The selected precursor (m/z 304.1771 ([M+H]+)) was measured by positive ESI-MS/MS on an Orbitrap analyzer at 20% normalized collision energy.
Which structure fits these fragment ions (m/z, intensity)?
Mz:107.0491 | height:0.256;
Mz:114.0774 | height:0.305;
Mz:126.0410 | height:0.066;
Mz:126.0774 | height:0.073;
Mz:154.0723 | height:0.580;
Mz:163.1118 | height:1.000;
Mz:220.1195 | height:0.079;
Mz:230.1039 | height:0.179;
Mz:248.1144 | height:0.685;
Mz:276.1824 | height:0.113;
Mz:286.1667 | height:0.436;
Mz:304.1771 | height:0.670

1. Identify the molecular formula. C15H21N5O2
2. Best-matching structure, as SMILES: C(C)C(C)c1ccc(OCC(=O)Nc2nnn(CC)n2)cc1
